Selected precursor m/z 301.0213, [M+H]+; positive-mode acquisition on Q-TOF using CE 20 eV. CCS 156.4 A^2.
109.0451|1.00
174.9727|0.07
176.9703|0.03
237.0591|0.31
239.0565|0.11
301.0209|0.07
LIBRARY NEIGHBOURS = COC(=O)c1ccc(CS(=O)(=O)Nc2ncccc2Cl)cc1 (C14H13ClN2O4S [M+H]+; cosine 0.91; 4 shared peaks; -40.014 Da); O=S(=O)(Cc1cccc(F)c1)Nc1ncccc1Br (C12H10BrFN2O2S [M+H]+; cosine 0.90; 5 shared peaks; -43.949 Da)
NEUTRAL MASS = 300.0136
FORMULA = C12H10ClFN2O2S
FRAGMENTS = 174.9727 C5H4ClN2OS+, 109.0451 C7H6F+
DIAGNOSTIC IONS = 109.0451 = fluorobenzyl
GROUPS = sulfonamide, benzene ring, pyridine, aryl fluoride, aryl chloride
SMILES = O=S(=O)(Cc1cccc(F)c1)Nc1cc(Cl)ccn1
